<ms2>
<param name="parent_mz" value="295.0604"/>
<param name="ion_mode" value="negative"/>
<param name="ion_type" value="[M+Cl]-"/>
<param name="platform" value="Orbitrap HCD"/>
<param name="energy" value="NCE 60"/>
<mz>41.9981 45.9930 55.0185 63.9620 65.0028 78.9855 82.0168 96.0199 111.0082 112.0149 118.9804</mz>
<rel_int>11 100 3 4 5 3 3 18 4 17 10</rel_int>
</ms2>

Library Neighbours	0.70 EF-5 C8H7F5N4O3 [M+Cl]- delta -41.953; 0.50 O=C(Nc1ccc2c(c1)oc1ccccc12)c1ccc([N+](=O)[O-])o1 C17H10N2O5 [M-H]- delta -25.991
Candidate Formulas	C11H20Cl2F2 (-0.1 ppm), C12H12N4O3 (+0.2 ppm), C8H17FO8 (+1.0 ppm), C7H13ClN8O (+3.5 ppm), C9H13FN4O4 (-4.2 ppm); 11 CHNOPSFCl formulas within 5 ppm
Formula	C12H12N4O3
Fragments	112.0149 C3H2N3O2-; 96.0199 C3H2N3O-; 45.9930 NO2-
Diagnostic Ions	41.9981 = cyanate
Groups	amide, nitro, benzene ring, imidazole
Smiles	O=C(Cn1ccnc1[N+](=O)[O-])NCc1ccccc1
Name	Benznidazole
